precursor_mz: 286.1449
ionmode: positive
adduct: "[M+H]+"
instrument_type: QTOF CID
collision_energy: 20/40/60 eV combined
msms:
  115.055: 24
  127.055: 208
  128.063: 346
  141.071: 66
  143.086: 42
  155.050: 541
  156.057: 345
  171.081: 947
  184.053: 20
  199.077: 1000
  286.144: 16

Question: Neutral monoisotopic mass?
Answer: 285.1365
Question: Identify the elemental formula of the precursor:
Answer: C17H20NO3+
Question: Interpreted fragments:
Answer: 199.077 C13H11O2+; 171.081 C12H11O+; 155.050 C11H7O+
Question: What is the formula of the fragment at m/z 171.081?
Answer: C12H11O+
Question: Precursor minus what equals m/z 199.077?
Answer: C4H9NO
Question: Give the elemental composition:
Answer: C17H19NO3
Question: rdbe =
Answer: 9
Question: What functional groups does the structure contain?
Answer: ester, methoxy, secondary amine, benzene ring
Question: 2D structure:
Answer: COC(=O)C(NC1CCOC1)c1ccc2ccccc2c1
